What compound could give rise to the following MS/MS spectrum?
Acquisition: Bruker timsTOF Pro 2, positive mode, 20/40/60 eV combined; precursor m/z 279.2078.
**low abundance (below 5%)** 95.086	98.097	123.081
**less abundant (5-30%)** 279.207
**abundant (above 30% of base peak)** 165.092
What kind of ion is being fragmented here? [M+H]+
What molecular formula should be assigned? C16H26N2O2
Substructure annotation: amide, primary amine, piperidine, furan
Give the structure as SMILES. Cc1oc(C(C)(C)C)cc1C(=O)N1CCC(CN)CC1
